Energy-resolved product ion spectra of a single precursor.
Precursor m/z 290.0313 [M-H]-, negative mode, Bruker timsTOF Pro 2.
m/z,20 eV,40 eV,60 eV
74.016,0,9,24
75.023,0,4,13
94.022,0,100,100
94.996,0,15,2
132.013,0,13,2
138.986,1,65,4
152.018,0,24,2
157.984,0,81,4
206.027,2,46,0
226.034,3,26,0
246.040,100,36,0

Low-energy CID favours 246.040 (C10H10F2NO2S-), whereas high-energy CID favours 94.022 (C6H3F-).
Formula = C11H11F2NO4S
Smiles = O=C(O)c1ccc(S(=O)(=O)N2CCC(F)C2)cc1F
